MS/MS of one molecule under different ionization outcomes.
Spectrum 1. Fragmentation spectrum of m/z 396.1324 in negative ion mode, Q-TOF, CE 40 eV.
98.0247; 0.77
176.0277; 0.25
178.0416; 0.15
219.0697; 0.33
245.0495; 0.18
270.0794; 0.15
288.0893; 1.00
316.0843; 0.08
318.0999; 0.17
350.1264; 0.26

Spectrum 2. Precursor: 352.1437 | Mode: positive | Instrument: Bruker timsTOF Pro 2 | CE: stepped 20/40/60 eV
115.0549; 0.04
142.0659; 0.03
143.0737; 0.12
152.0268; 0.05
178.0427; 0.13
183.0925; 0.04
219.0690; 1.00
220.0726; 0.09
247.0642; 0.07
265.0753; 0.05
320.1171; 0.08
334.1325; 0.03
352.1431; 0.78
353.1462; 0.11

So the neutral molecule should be 351.1342 from 396.1324 as [M+HCOO]-; 351.1364 from 352.1437 as [M+H]+.
{"formula": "C17H22ClN3O3", "fragments": "from the [M+H]+ precursor, 334.1325 C17H21ClN3O2+, 320.1171 C16H19ClN3O2+, 247.0642 C13H12ClN2O+, 219.0690 C12H12ClN2+, 183.0925 C12H11N2+", "smiles": "COCC(CO)NC(=O)Cc1c(C)nn(-c2ccc(Cl)cc2)c1C"}
